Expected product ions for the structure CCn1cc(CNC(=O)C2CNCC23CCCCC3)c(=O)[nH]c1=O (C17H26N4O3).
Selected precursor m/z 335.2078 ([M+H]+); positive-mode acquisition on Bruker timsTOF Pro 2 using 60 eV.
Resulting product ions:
Intense (above 30% of base peak): [95.0860 [C7H11+],109.1017 [C8H13+],110.0603 [C6H8NO+],138.1283 [C9H16N+],153.0662 [C7H9N2O2+],166.1232 [C10H16NO+]]
Moderate (5-30%): [91.0548 [C7H7+],93.0704 [C7H9+]]
